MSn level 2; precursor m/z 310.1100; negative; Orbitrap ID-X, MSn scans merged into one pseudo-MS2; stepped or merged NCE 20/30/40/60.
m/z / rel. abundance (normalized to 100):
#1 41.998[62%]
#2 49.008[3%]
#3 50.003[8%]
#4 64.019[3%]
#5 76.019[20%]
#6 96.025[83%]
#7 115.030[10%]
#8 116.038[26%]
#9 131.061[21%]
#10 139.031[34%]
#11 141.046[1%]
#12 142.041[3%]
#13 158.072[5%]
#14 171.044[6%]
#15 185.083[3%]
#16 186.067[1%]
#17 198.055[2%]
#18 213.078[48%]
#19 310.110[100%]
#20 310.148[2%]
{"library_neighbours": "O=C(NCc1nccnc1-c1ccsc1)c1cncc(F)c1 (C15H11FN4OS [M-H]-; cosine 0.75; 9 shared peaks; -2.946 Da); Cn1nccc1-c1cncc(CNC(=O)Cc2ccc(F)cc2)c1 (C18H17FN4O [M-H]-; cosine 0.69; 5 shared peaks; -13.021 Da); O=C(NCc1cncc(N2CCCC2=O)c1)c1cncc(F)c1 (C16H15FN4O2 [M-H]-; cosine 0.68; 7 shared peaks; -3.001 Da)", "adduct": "[M-H]-", "neutral_mass": "311.1182", "candidate_formulas": "C15H18FNO5 (+1.2 ppm), C12H23Cl2N3O2 (+1.7 ppm), C9H22N5O3PS (-2.6 ppm), C16H14FN5O (-3.1 ppm), C10H19ClFN5O3 (+4.0 ppm); 18 CHNOPSFCl formulas within 5 ppm", "formula": "C16H14FN5O", "fragments": "213.078 C11H9N4O-; 139.031 C9H3N2-; 96.025 C5H3FN-; 76.019 C5H2N-; 41.998 CNO-", "diagnostic_ions": "41.998 = cyanate", "smiles": "c1(-c2cnn(C)c2)ncccc1CNC(=O)c1cncc(F)c1"}
